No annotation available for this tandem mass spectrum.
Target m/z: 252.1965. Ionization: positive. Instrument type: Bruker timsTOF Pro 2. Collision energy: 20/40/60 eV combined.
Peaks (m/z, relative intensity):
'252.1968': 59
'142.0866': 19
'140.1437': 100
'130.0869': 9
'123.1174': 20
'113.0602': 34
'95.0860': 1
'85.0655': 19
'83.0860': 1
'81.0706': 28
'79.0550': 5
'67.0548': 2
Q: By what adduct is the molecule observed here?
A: [M+H]+
Q: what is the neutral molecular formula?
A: C15H25NO2
Q: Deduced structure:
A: O=C(NC1CC1C1CCCCC1)C1CCCOC1
